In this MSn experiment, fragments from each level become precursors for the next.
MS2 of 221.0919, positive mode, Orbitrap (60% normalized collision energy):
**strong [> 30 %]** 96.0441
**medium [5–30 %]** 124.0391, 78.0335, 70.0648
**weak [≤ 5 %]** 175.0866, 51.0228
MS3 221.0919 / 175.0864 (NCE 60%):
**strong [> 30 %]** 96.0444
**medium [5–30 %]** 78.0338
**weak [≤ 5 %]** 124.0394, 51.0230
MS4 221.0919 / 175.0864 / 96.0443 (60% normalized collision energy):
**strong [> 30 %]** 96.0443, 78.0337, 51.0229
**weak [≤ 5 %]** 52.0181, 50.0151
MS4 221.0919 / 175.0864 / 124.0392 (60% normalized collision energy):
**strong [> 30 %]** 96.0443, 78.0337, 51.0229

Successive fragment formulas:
C11H13N2O3+, minus CH2O2 gives C10H11N2O+, minus C5H5N gives C5H6NO+
Adduct	[M+H]+
Formula	C11H12N2O3
Smiles	c1cccc(C(=O)N2CCCC2C(=O)O)n1
